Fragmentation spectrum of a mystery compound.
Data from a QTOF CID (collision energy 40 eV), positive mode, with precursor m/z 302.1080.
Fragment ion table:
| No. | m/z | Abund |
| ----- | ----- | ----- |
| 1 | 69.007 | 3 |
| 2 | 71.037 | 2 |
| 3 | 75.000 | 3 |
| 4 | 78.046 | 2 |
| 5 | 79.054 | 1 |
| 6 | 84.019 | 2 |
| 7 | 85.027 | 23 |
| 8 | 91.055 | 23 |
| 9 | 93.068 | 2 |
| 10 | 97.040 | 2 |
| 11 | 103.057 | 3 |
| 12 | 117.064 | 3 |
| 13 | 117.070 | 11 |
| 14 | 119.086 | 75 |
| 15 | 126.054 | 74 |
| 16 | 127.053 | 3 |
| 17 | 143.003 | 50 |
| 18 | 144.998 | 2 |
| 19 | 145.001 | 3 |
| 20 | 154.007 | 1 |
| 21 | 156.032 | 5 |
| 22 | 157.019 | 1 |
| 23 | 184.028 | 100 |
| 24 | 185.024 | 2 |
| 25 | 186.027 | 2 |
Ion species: [M+H]+. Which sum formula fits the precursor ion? C14H16N5OS+. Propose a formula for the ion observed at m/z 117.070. C9H9+. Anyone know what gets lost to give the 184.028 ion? C9H10. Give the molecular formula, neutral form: C14H15N5OS. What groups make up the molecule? phenol, thioether, benzene ring. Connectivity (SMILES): Cc1cccc(C(C)Sc2nnc3nc(O)c(C)nn23)c1.
